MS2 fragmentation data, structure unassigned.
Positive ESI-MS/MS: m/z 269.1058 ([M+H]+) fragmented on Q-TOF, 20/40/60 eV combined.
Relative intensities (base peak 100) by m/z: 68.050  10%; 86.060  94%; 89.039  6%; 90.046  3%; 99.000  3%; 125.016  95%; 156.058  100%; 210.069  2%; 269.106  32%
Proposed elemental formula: C13H17ClN2O2
Proposed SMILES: CN(Cc1ccccc1Cl)C(=O)C1CC(O)CN1
What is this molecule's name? N-[(2-chlorophenyl)methyl]-4-hydroxy-N-methylpyrrolidine-2-carboxamide
